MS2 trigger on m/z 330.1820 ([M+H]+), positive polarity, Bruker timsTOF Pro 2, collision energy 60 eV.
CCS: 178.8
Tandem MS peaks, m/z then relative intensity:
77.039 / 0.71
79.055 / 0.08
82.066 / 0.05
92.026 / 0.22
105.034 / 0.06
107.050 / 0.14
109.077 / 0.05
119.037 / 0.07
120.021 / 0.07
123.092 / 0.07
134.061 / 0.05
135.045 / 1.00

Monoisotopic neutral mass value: 329.1739
Formula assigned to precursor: C18H24N3O3+
What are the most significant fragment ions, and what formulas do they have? 135.045 C8H7O2+, 123.092 C7H11N2+, 107.050 C7H7O+, 79.055 C6H7+, 77.039 C6H5+
Write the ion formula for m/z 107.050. C7H7O+
Which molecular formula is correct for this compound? C18H23N3O3
functional_groups: amide, methoxy, benzene ring, morpholine, pyrazole
Elucidated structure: COc1ccccc1C(=O)N1CCOCC1c1c(C)nn(C)c1C
What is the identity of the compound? 4-(2-methoxybenzoyl)-3-(1,3,5-trimethyl-1H-pyrazol-4-yl)morpholine
